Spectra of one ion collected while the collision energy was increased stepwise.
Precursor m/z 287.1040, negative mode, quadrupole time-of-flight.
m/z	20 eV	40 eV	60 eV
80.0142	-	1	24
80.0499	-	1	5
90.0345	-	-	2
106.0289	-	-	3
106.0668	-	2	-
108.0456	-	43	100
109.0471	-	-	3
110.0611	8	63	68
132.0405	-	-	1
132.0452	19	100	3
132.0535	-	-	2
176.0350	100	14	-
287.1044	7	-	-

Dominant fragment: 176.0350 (C9H6NO3-) at low energy, 108.0456 (C6H6NO-) at high energy.
{"adduct": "[M-H]-", "fragments": "176.0350 C9H6NO3-, 132.0452 C8H6NO-, 110.0611 C6H8NO-, 108.0456 C6H6NO-, 80.0142 C4H2NO-", "formula": "C15H16N2O4", "smiles": "c1(C(=O)O)cc(NC(=O)C2(C#N)CCOCC2)ccc1C"}
